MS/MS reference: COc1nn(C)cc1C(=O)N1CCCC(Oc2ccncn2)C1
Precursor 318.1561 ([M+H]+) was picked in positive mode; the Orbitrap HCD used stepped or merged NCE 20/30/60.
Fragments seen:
strong (>30%): 139.050 [C6H7N2O2+] 222.124 [C11H16N3O2+]
medium (5-30%): 71.060 [C3H7N2+]
